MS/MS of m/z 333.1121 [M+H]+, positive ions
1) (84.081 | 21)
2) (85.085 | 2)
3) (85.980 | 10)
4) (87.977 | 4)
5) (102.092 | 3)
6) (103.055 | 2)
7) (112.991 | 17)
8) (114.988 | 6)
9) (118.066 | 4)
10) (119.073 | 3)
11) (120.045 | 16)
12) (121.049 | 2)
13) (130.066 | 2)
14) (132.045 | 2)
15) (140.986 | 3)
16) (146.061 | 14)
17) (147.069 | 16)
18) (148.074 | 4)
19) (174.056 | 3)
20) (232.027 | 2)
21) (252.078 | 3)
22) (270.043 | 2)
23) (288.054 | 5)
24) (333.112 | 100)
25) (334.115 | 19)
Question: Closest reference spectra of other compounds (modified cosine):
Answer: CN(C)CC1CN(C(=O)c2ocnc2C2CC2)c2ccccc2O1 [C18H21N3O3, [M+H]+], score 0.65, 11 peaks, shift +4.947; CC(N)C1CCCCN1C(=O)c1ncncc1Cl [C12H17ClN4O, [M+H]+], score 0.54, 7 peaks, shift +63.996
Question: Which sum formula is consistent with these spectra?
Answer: C16H17ClN4O2
Question: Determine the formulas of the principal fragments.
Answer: 288.054 C14H11ClN3O2+; 174.056 C10H8NO2+; 146.061 C9H8NO+; 140.986 C5H2ClN2O+; 120.045 C7H6NO+; 118.066 C8H8N+; 112.991 C4H2ClN2+; 84.081 C5H10N+
Question: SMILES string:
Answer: CN(C)CC1CN(C(=O)c2ncncc2Cl)c2ccccc2O1
Question: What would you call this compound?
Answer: {[4-(5-chloropyrimidine-4-carbonyl)-3,4-dihydro-2H-1,4-benzoxazin-2-yl]methyl}dimethylamine
Question: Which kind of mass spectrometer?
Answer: Bruker timsTOF Pro 2
Question: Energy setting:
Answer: stepped 20/40/60 eV
Question: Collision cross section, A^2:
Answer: 168.9
